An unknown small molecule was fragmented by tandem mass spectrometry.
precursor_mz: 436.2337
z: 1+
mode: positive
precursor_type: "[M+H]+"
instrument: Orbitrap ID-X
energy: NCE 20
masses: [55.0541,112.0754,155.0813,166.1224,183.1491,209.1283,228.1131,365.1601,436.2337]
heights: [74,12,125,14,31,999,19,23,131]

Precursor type [M+H]+; M(neutral) = 436.2337 - 1.0073 = 435.2264 Da.
Formula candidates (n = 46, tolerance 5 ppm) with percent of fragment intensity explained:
C19H30ClN9O +0.5 ppm, 100%
C18H30N9O2P +1.0 ppm, 100%
C24H29N5O3 -1.4 ppm, 100%
Equal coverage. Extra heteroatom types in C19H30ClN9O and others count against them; C24H29N5O3 stands (-1.4 ppm, RDBE 13).
The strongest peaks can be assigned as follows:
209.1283 C11H17N2O2+, loss of C13H13N3O
183.1491 C10H19N2O+, loss of C14H11N3O2
155.0813 C7H11N2O2+, loss of C17H19N3O
55.0541 C4H7+, loss of C20H23N5O3
Identified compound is N3-(CYCLOPROPYLMETHYL)-N1-{4-[(PHENYLCARBAMOYL)AMINO]PHENYL}PIPERIDINE-1,3-DICARBOXAMIDE; C24H29N5O3; O=C(Nc1ccccc1)Nc1ccc(NC(=O)N2CCCC(C(=O)NCC3CC3)C2)cc1
